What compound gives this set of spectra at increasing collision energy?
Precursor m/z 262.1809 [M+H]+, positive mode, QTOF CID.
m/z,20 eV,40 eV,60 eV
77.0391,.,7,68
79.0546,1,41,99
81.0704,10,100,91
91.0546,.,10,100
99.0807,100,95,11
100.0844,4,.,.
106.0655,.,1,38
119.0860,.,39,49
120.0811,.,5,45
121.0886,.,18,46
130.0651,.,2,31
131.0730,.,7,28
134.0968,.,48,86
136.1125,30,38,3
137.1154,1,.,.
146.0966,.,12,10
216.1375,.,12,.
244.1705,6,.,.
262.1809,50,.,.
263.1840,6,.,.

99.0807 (C6H11O+) dominates at low energy and 91.0546 (C7H7+) at high energy.
Neutral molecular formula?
C16H23NO2
Known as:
(2S,4S)-4-methyl-N-(2,4,6-trimethylphenyl)oxane-2-carboxamide
Structure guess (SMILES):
Cc1cc(C)c(NC(=O)C2CC(C)CCO2)c(C)c1
